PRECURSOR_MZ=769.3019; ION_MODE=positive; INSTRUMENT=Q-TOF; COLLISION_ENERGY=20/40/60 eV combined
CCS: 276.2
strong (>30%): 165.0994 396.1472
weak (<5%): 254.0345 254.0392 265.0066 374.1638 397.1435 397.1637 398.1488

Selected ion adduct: [2M+Na]+. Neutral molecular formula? C18H23N5O2S. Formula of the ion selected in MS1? C36H46N10NaO4S2+. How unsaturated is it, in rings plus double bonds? 10. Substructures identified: lactam; urea; benzene ring; piperazine. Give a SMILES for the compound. Cc1cc(C)cc(-c2nnc(NC(=O)N3CCNC(=O)C3C(C)C)s2)c1.
